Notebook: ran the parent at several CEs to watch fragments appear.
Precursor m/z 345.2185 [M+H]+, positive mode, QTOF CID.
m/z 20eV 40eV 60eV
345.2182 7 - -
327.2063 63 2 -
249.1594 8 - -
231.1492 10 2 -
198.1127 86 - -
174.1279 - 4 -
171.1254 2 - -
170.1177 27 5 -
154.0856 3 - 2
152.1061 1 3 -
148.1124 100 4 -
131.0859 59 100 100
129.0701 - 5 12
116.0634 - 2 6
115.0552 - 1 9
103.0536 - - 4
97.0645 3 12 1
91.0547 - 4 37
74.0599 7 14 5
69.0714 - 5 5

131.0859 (C10H11+) becomes the base peak at high energy, while 148.1124 (C10H14N+) holds that role at low energy.
{"fragments": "327.2063 C20H27N2O2+; 231.1492 C14H19N2O+; 198.1127 C10H16NO3+; 170.1177 C9H16NO2+; 148.1124 C10H14N+; 131.0859 C10H11+; 129.0701 C10H9+; 97.0645 C6H9O+", "formula": "C20H28N2O3", "smiles": "CC(O)C(NC(=O)C1CCCC1)C(=O)NCC1CCc2ccccc21", "name": "2-(cyclopentylformamido)-N-[(2,3-dihydro-1H-inden-1-yl)methyl]-3-hydroxybutanamide"}
